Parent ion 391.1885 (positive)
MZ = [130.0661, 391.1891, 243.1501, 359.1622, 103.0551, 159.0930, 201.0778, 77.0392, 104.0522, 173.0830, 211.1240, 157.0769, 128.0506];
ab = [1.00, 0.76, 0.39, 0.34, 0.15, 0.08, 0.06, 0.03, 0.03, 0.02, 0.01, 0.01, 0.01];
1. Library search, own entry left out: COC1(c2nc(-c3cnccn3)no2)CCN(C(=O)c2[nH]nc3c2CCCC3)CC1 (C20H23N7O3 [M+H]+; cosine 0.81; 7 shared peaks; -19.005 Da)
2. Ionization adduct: [M+H]+
3. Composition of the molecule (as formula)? C21H22N6O2
4. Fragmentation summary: 359.1622 C20H19N6O+, 243.1501 C15H19N2O+, 130.0661 C9H8N+
5. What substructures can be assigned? methoxy; tertiary amine; nitrile; benzene ring; piperidine
6. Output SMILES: COC1(c2nc(-c3cnccn3)no2)CCN(Cc2ccc(C#N)cc2C)CC1
7. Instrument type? Bruker timsTOF Pro 2
8. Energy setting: 20/40/60 eV combined
9. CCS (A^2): 195.8
